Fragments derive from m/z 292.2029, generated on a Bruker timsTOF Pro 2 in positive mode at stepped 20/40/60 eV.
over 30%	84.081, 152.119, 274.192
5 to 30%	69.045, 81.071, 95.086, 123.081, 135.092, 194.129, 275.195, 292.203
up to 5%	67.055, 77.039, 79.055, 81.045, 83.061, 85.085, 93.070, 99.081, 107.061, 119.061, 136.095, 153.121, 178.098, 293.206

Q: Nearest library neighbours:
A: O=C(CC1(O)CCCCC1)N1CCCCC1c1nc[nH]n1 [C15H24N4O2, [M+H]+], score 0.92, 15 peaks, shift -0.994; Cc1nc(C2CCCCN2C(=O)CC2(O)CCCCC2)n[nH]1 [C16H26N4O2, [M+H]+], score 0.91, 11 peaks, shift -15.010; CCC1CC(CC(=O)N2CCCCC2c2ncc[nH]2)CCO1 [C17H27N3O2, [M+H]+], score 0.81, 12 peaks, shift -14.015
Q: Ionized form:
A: [M+H]+
Q: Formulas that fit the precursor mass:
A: C15H30ClNO2 (-3.0 ppm), C16H25N3O2 (+3.3 ppm), C11H26ClN7 (+6.2 ppm), C9H22FN9O (+8.5 ppm), C11H23F2N7 (-9.2 ppm); 9 CHNOPSFCl formulas within 10 ppm
Q: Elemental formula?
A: C16H25N3O2
Q: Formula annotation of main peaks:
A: 274.192 C16H24N3O+; 152.119 C8H14N3+; 135.092 C8H11N2+; 123.081 C8H11O+; 95.086 C7H11+; 84.081 C5H10N+; 81.071 C6H9+; 69.045 C3H5N2+
Q: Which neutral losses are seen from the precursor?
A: H2O (water) to 274.192
Q: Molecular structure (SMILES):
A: O=C(CC1(O)CCCCC1)N1CCCCC1c1ncc[nH]1
